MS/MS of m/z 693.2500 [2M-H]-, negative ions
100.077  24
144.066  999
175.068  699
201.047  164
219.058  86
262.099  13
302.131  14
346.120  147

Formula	C17H18FN3O4
Fragments	201.047 C11H6FN2O-, 175.068 C10H8FN2-, 144.066 C6H10NO3-
Smiles	O=C(O)CC1CN(C(=O)Cc2ccn(-c3ccc(F)cc3)n2)CCO1
Instrument	Bruker timsTOF Pro 2
Collision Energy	60 eV
Ccs	248.8
